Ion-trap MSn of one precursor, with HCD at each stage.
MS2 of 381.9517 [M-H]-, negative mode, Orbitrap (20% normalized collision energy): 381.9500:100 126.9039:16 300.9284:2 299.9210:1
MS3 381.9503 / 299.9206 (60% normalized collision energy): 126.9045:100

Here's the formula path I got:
C13H9IN3OS-, minus C4H4NO gives C9H5IN2S-
Neutral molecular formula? C13H10IN3OS
Can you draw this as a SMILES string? CC1=NN(c2nc(-c3ccc(I)cc3)cs2)C(=O)C1
